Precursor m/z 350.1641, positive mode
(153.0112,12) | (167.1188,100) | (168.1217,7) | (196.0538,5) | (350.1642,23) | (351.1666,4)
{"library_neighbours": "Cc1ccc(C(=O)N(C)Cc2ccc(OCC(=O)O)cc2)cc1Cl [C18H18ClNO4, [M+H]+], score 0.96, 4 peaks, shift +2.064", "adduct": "[M+H]+", "candidate_formulas": "C18H24ClN3O2 (+3.2 ppm), C12H26ClF2N3O4 (-3.3 ppm), C14H28N3O3PS (-5.9 ppm); 52 CHNOPSFCl formulas within 10 ppm", "formula": "C18H24ClN3O2", "fragments": "196.0538 C10H11ClNO+; 167.1188 C9H15N2O+; 153.0112 C8H6ClO+", "groups": "amide; methoxy; benzene ring; pyrazole; aryl chloride", "name": "2-chloro-N-{[1-(2-methoxyethyl)-3,5-dimethyl-1H-pyrazol-4-yl]methyl}-N,4-dimethylbenzamide", "smiles": "COCCn1nc(C)c(CN(C)C(=O)c2ccc(C)cc2Cl)c1C", "instrument": "Bruker timsTOF Pro 2", "collision_energy": "20 eV", "ccs": "182.6"}
